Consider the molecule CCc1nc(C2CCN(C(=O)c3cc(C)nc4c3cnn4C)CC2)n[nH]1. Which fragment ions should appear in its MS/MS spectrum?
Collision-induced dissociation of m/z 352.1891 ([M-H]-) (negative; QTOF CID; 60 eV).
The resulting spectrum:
strong (>30%): 146.0724 135.0798 150.1036 122.0718
medium (5-30%): 131.0488 116.0250 107.0498 136.0878 121.0641 189.0786 148.0890 177.1141
weak (<5%): 104.0380 162.1025 149.0825 119.0605
